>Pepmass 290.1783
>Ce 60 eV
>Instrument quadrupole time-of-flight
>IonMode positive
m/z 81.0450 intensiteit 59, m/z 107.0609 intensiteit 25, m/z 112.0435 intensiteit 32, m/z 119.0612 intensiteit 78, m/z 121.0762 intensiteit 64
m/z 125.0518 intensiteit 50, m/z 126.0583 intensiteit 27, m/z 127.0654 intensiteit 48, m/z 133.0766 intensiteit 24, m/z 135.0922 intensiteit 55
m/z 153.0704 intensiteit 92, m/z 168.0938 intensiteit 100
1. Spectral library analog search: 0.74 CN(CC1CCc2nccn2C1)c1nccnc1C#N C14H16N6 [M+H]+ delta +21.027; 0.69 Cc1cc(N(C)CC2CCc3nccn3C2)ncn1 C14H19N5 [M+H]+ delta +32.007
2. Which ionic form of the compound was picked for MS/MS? [M+H]+
3. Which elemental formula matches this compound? C15H20FN5
4. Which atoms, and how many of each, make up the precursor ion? C15H21FN5+
5. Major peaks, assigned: 168.0938 C8H11FN3+, 135.0922 C8H11N2+, 127.0654 C6H8FN2+, 125.0518 C6H6FN2+, 121.0762 C7H9N2+, 119.0612 C7H7N2+, 112.0435 C5H5FN2+, 81.0450 C4H5N2+
6. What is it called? 6-ethyl-5-fluoro-N-({5H,6H,7H,8H-imidazo[1,2-a]pyridin-6-yl}methyl)-N-methylpyrimidin-4-amine
7. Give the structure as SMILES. CCc1ncnc(N(C)CC2CCc3nccn3C2)c1F
